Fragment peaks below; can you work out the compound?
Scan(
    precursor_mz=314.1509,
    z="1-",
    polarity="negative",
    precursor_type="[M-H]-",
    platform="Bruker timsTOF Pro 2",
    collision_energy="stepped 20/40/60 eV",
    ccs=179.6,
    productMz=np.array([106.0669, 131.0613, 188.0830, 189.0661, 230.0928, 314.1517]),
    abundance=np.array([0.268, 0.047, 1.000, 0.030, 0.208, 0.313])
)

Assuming [M-H]-, what neutral mass results? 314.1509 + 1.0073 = 315.1582 Da.
34 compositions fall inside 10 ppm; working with C17H21N3O3 (-0.4 ppm; RDBE 9).
Consistent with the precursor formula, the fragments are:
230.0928 C12H12N3O2-, loss of C5H8O
188.0830 C10H10N3O-, loss of C7H10O2
131.0613 C8H7N2-, loss of C9H13NO3
106.0669 C7H8N-, loss of C10H12N2O3
Substructure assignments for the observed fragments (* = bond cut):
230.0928 *Cc1nc(CC(=O)Nc2ccc(C)cc2)no1
106.0669 *Nc1ccc(C)cc1
Our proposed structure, Cc1ccc(NC(=O)Cc2noc(CC3(O)CCCC3)n2)cc1, matches the formula C17H21N3O3.
